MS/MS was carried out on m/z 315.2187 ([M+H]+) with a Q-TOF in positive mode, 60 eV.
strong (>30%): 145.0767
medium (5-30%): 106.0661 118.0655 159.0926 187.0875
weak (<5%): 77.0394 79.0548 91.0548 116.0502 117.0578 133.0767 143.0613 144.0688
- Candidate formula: C18H26N4O
- SMILES: Cc1cccc2[nH]c(CCC(=O)N3CCCC(C(C)N)C3)nc12
